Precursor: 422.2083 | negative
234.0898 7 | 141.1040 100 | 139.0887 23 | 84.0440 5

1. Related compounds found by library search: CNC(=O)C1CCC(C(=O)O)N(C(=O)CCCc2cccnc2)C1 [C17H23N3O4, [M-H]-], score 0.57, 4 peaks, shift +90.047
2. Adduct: [M+HCOO]-
3. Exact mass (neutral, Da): 377.2103
4. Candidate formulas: C23H27N3O2 (-0.6 ppm), C13H28FN9OS (-5.5 ppm), C15H31F4N3OS (-6.1 ppm); 42 CHNOPSFCl formulas within 10 ppm
5. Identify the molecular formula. C23H27N3O2
6. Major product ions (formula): 141.1040 C7H13N2O-, 139.0887 C7H11N2O-, 84.0440 C4H6NO-
7. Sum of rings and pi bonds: 12
8. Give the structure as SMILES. CC(=O)NC1CCCN(C(=O)CN2CCc3c(-c4ccccc4)cccc32)C1
9. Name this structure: N-{1-[2-(4-phenyl-2,3-dihydro-1H-indol-1-yl)acetyl]piperidin-3-yl}acetamide
10. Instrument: Bruker timsTOF Pro 2
11. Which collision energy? 60 eV
12. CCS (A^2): 207.5
